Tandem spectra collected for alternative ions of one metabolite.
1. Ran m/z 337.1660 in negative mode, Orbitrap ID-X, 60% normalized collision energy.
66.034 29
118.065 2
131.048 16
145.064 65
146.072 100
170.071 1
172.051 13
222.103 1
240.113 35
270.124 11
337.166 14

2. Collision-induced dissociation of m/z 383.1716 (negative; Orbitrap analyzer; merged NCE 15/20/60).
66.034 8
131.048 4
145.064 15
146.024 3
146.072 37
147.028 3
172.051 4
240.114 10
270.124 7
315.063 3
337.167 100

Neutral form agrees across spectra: 338.1733 from 337.1660 as [M-H]-; 338.1734 from 383.1716 as [M+HCOO]-.
{"formula": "C19H22N4O2", "fragments": "from the [M+HCOO]- precursor, 270.124 C15H16N3O2-; 240.114 C14H14N3O-; 146.072 C8H8N3-; 145.064 C8H7N3-; 66.034 C4H4N-", "smiles": "Cc1nc2ccc(NC(=O)CC3(n4cccc4)CCOCC3)cc2[nH]1"}
